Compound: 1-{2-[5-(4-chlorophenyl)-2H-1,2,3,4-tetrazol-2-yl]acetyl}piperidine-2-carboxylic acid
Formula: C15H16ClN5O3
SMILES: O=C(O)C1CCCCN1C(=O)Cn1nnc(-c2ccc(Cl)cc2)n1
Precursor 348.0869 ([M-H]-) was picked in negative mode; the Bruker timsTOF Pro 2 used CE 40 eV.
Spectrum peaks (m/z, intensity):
strong (>30%): 151.007 179.013 [C7H4ClN4-]
medium (5-30%): 128.071 [C6H10NO2-]
weak (<5%): 219.006 [C9H4ClN4O-]
CCS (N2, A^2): 189.5
